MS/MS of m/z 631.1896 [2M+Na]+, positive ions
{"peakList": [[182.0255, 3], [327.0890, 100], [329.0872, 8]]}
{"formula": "C14H16N4O2S", "fragments": "182.0255 C6H9NNaO2S+", "smiles": "O=C(CSc1ncn(-c2ccccc2)n1)N1CCOCC1", "instrument": "Bruker timsTOF Pro 2", "collision_energy": "20/40/60 eV combined", "ccs": "252.7"}
